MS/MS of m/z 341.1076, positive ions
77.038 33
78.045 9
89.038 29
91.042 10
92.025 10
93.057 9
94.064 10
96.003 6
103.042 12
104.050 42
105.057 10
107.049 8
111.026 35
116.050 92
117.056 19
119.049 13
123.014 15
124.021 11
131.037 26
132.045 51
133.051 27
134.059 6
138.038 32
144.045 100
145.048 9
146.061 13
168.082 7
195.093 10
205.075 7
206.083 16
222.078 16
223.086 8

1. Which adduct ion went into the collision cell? [M+H]+
2. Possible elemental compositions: C12H19F3N4S2 (0.0 ppm), C17H16N4O2S (+2.7 ppm), C9H17F5N4O2S (+3.2 ppm), C9H15ClF2N8O2 (+8.4 ppm), C11H21ClN4O4S (+9.2 ppm); 90 CHNOPSFCl formulas within 10 ppm
3. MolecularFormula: C17H16N4O2S
4. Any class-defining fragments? 77.038 = phenyl
5. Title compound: 1-(3-methoxyphenyl)-N-[4-(methylsulfanyl)phenyl]-1H-1,2,3-triazole-4-carboxamide
6. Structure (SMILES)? COc1cccc(-n2cc(C(=O)Nc3ccc(SC)cc3)nn2)c1
7. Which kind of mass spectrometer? Bruker timsTOF Pro 2
8. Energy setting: 60 eV
9. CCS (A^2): 178.8
